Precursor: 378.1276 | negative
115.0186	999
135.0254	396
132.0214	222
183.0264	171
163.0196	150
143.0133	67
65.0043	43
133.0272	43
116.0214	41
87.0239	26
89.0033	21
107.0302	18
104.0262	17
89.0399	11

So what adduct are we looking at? [M-H]-. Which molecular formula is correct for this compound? C18H19F2N3O4. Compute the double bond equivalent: 10. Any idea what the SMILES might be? COCCn1nc(C)c(NC(=O)c2cc3ccc(OC(F)F)cc3o2)c1C. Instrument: Bruker timsTOF Pro 2. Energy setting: 60 eV. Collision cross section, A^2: 198.0.
